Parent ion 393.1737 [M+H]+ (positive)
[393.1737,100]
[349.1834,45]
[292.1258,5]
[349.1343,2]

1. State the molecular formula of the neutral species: C19H22F2N4O3
2. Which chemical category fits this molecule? Quinoline carboxylic acids
3. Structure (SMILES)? CC1CN(c2c(F)c(N)c3c(=O)c(C(=O)O)cn(C4CC4)c3c2F)CC(C)N1
4. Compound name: sparfloxacin
5. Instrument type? Orbitrap ID-X
6. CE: 20% (normalized)
